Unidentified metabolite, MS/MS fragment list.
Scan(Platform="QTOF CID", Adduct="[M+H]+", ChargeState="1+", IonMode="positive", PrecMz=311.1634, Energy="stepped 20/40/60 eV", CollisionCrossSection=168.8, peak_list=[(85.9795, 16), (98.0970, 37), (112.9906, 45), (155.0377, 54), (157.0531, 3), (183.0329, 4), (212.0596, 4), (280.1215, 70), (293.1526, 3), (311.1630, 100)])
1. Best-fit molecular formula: C15H23ClN4O
2. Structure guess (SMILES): c1(C(=O)N2CCC(CNC)CC2)nc(C(C)C)ncc1Cl
